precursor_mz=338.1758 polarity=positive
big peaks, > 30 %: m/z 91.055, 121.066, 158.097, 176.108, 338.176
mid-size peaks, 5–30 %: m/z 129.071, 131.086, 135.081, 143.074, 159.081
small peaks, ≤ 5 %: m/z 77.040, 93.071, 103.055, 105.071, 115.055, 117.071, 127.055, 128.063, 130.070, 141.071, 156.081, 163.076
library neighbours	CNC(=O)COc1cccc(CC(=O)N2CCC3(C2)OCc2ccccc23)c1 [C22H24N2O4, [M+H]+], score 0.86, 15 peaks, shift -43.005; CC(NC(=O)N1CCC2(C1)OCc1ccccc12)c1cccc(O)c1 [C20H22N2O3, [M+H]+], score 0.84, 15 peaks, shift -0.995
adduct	[M+H]+
formula	C21H23NO3
fragments	176.108 C11H14NO+; 158.097 C11H12N+; 129.071 C10H9+; 121.066 C8H9O+; 91.055 C7H7+
diagnostic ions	91.055 = benzyl/tropylium
groups	amide, methoxy, benzene ring, pyrrolidine
smiles	COc1ccccc1CCC(=O)N1CCC2(C1)OCc1ccccc12
name	3-(2-methoxyphenyl)-1-{3H-spiro[2-benzofuran-1,3'-pyrrolidin]-1'-yl}propan-1-one
instrument	Bruker timsTOF Pro 2
collision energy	20/40/60 eV combined
ccs	184.3
